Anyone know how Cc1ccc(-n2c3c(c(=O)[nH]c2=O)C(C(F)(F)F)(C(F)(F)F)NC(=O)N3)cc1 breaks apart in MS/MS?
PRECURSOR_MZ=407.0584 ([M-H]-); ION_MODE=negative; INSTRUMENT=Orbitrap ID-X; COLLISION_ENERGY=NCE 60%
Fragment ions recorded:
41.9979	45	CNO-
65.9979	16
68.9951	16	CF3-
131.0607	6
160.9965	9
187.9933	100
230.9999	5	C6HF6N2O-
337.0556	10	C14H8F3N4O3-
